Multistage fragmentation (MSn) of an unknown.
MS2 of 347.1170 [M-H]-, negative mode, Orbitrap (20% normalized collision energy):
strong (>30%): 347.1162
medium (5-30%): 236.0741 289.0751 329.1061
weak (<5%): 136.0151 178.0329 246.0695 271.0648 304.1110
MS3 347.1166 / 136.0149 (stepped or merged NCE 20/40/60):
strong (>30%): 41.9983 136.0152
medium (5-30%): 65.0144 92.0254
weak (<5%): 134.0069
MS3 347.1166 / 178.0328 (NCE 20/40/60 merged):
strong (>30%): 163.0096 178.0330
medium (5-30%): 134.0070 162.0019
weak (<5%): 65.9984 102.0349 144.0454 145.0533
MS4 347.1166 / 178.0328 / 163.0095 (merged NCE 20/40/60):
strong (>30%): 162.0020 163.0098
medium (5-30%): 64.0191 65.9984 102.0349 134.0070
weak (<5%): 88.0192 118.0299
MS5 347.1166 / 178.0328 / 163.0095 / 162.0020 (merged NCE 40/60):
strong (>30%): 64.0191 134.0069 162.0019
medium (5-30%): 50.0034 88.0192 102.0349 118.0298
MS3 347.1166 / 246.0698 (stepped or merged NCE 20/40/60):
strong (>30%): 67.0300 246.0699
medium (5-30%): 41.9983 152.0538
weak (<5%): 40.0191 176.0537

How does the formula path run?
C16H19N4O3S-, minus C7H11N3O2 gives C9H8NOS-, minus CH3 gives C8H5NOS-, minus H gives C8H4NOS-
C16H19N4O3S-, minus C4H7NO2 gives C12H12N3OS-
Question: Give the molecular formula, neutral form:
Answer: C16H20N4O3S
Question: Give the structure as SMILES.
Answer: CC1(C)Cc2c(sc(NC(=O)c3ccn[nH]3)c2C(N)=O)C(C)(C)O1
